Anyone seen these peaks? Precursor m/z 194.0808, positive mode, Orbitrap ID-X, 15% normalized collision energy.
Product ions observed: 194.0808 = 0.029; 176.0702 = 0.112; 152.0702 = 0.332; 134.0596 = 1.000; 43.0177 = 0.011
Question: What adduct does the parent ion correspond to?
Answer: [M+H]+
Question: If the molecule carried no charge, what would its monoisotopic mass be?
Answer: 193.0739
Question: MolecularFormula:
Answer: C10H11NO3
Question: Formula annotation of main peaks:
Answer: 176.0702 C10H10NO2+; 152.0702 C8H10NO2+; 134.0596 C8H8NO+
Question: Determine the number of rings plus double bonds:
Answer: 6
Question: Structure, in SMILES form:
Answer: CC(=O)N(C)c1ccccc1C(=O)O
